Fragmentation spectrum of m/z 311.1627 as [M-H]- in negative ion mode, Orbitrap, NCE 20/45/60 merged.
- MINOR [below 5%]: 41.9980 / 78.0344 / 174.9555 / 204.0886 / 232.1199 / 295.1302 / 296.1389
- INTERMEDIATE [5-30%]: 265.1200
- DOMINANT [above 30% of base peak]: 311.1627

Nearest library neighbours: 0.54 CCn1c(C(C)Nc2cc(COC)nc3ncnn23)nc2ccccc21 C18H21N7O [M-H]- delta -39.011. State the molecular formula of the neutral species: C16H20N6O. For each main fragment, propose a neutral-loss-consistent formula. 295.1302 C15H15N6O-, 265.1200 C14H13N6-. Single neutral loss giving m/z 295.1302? CH4. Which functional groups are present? amide; pyridine; pyrrolidine; pyrimidine. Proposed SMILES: CN(C)c1nc(N2CCCC2)ncc1NC(=O)c1cccnc1.
